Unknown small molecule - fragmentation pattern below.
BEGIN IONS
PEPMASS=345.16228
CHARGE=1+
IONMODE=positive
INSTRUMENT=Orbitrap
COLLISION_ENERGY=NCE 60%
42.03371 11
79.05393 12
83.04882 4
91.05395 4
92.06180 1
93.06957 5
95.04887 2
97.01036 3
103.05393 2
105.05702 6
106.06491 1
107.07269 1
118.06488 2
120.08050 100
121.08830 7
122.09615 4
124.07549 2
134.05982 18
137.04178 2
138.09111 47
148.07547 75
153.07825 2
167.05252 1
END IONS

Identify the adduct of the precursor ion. [M+H]+. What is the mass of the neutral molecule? 344.1558. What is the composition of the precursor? C19H25N2O2S+. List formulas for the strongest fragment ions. 148.07547 C9H10NO+, 134.05982 C8H8NO+, 120.08050 C8H10N+, 79.05393 C6H7+, 42.03371 C2H4N+. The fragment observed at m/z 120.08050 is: C8H10N+. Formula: C19H24N2O2S. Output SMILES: CN(C)c1cccc(C(=O)NCC2(c3ccsc3)CCOCC2)c1.
